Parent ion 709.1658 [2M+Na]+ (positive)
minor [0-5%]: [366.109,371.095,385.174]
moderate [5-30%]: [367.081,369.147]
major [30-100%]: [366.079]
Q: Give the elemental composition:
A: C15H18FNO5S
Q: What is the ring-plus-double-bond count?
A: 7
Q: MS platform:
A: Bruker timsTOF Pro 2
Q: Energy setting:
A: 20 eV
Q: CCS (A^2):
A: 248.0
